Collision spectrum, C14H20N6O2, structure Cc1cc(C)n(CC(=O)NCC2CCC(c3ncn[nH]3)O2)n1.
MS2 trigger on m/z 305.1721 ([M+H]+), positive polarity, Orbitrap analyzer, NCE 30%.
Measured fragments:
169.1084	999
137.0709	535
109.0759	496
152.0818	255
134.0713	187
305.1724	169
154.0975	83
98.0348	79
151.0978	69
287.1621	38
166.0976	23
